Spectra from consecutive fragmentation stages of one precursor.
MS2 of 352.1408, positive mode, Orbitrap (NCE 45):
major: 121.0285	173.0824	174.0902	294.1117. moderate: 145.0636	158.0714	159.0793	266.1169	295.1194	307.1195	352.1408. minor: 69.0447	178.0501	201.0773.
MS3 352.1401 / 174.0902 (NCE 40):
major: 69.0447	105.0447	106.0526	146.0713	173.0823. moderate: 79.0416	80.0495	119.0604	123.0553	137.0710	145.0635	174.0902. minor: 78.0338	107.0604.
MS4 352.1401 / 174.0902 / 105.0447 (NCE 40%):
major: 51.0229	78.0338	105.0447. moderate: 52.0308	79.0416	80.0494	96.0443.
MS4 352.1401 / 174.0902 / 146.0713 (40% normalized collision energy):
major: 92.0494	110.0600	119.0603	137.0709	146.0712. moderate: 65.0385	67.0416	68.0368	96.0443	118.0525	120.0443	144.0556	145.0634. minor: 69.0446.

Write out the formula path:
C18H18N5O3+, minus C9H8NO3 gives C9H10N4+, minus C3H5N2 gives C6H5N2+
C18H18N5O3+, minus C9H8NO3 gives C9H10N4+, minus CH2N gives C8H8N3+
Question: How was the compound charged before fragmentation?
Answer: [M+H]+
Question: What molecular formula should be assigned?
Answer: C18H17N5O3
Question: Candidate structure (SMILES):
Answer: NC(=O)COc1ccc(C(=O)NCc2ccnc(-n3ccnc3)c2)cc1
